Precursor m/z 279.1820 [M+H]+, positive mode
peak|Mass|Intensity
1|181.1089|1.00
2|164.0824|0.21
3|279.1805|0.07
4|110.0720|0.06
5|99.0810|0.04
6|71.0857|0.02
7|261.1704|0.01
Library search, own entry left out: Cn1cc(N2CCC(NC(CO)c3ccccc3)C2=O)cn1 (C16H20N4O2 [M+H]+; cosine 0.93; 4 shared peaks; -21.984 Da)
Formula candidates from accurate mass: C14H22N4O2 (+1.6 ppm), C12H27N2O3P (-4.3 ppm), C9H23ClN8 (+4.7 ppm), C13H26O6 (+6.4 ppm); 7 CHNOPSFCl formulas within 10 ppm
So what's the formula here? C14H22N4O2
Interpreted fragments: 181.1089 C8H13N4O+, 164.0824 C8H10N3O+, 110.0720 C5H8N3+, 99.0810 C6H11O+
Which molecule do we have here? 3,3-dimethyl-N-[1-(1-methyl-1H-pyrazol-4-yl)-2-oxopyrrolidin-3-yl]butanamide
Structure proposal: Cn1cc(N2CCC(NC(=O)CC(C)(C)C)C2=O)cn1
Instrument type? Bruker timsTOF Pro 2
Collision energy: 20 eV
CCS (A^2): 169.6
